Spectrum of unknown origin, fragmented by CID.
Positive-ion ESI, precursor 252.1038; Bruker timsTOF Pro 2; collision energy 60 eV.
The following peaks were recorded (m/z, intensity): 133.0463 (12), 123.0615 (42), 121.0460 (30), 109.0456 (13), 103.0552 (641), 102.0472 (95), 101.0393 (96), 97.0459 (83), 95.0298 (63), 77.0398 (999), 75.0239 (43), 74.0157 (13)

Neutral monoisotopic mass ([M+H]+): 252.1038 - 1.0073 = 251.0965 Da
Formula: C13H14FNO3, +3.0 ppm, RDBE 7 (one of 15 candidates at 10 ppm).
Explaining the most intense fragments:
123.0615 C8H8F+, loss of C5H7NO3
121.0460 C8H6F+, loss of C5H9NO3
97.0459 C6H6F+, loss of C7H9NO3
95.0298 C6H4F+, loss of C7H11NO3
Spectrum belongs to 2-{[2-(3-fluorophenyl)ethyl]carbamoyl}cyclopropane-1-carboxylic acid (C13H14FNO3); structure given as O=C(O)C1CC1C(=O)NCCc1cccc(F)c1.
Be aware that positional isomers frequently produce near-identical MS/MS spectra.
